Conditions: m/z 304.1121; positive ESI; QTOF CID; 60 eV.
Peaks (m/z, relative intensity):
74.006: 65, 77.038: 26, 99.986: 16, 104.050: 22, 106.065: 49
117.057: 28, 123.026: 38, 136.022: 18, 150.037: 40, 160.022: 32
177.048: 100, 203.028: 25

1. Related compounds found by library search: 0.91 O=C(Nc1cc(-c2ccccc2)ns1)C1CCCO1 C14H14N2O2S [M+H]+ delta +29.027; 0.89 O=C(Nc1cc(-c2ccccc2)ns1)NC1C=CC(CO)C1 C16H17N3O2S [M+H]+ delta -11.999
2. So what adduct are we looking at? [M+H]+
3. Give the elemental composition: C15H17N3O2S
4. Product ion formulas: 203.028 C10H7N2OS+; 177.048 C9H9N2S+; 160.022 C9H6NS+; 77.038 C6H5+
5. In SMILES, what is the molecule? O=C(Nc1cc(-c2ccccc2)ns1)NC1CCCOC1
